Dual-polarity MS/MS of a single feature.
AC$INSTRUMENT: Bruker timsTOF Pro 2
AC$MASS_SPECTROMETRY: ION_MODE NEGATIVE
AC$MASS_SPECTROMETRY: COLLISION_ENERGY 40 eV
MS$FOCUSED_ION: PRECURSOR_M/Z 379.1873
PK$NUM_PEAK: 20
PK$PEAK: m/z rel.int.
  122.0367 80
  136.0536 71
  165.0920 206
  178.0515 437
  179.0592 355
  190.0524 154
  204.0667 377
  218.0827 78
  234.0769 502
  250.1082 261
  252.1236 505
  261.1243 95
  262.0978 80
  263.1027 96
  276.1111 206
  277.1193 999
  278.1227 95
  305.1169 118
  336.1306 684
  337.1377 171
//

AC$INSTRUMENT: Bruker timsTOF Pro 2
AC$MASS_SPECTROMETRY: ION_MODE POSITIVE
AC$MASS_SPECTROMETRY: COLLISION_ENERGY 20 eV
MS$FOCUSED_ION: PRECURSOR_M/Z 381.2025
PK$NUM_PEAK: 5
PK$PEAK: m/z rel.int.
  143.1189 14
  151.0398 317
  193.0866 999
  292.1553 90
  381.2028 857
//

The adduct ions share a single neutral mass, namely 380.1946 from 379.1873 as [M-H]-; 380.1952 from 381.2025 as [M+H]+.
- Molecular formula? C19H28N2O6
- Major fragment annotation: from the [M-H]- precursor, 336.1306 C16H20N2O6-, 277.1193 C14H17N2O4-, 252.1236 C13H18NO4-, 234.0769 C12H12NO4-, 178.0515 C9H8NO3-
- Connectivity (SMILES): c1(OC)cc(C(=O)N2CCOC(CN(C)CC(=O)O)C2)ccc1OC(C)C
- Identify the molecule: 2-[({4-[3-methoxy-4-(propan-2-yloxy)benzoyl]morpholin-2-yl}methyl)(methyl)amino]acetic acid
